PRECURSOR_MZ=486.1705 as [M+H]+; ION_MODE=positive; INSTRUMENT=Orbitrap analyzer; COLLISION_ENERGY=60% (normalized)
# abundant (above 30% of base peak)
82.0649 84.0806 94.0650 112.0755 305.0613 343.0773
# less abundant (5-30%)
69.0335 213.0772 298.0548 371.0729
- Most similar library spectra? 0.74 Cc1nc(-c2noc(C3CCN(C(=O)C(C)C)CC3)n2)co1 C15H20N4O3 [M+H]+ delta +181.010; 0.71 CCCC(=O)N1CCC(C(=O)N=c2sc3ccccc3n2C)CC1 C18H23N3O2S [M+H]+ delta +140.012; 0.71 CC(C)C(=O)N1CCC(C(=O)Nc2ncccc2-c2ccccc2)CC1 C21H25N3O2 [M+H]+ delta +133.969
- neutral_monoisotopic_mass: 485.1630
- Which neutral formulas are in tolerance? C24H25ClFN5O3 (+0.5 ppm), C21H34ClF2NO3S2 (-0.9 ppm), C22H21F2N7O4 (+1.9 ppm), C33H24FNS (+3.9 ppm); 156 CHNOPSFCl formulas within 5 ppm
- Based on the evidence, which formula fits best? C24H25ClFN5O3
- Determine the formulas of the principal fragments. 112.0755 C6H10NO+, 84.0806 C5H10N+, 82.0649 C5H8N+
- What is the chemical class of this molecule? Benzodiazines
- Proposed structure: CN(C)CC=CC(=O)Nc1cc2c(Nc3ccc(F)c(Cl)c3)ncnc2cc1OC1CCOC1
- Identified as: Afatinib
